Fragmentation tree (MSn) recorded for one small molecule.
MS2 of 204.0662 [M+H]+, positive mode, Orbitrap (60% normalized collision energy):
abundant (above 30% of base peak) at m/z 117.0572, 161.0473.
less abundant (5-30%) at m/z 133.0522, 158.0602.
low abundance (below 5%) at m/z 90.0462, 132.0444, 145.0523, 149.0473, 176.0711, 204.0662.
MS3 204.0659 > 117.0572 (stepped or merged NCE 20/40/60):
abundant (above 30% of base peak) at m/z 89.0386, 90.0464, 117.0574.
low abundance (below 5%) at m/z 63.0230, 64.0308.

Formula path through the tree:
C11H10NO3+ -(C3H3O3)-> C8H7N+
1. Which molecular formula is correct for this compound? C11H9NO3
2. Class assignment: Quinolines and derivatives / Quinoline carboxylic acids
3. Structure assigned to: Quininic acid
4. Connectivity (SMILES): COc1ccc2nccc(C(=O)O)c2c1
5. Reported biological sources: Abutilon theophrasti
